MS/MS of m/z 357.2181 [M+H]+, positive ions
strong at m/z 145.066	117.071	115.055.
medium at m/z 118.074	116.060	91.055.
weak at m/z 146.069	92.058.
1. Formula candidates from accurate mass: C21H28N2O3 (+2.3 ppm), C11H29FN8O2S (-2.8 ppm), C15H30F2N2O5 (-4.1 ppm), C17H32F3O2P (+4.6 ppm), C19H25FN6 (-4.6 ppm); 42 CHNOPSFCl formulas within 10 ppm
2. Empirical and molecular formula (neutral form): C21H28N2O3
3. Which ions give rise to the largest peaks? 145.066 C10H9O+; 117.071 C9H9+; 115.055 C9H7+; 91.055 C7H7+
4. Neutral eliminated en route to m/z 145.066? C11H20N2O2
5. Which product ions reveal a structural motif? 91.055 = benzyl/tropylium
6. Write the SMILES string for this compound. C1Cc2cccc(C(=O)N3CCC(CC4OCCC4C(N)=O)CC3)c2C1
7. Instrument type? Bruker timsTOF Pro 2
8. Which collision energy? 60 eV
9. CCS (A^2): 189.9
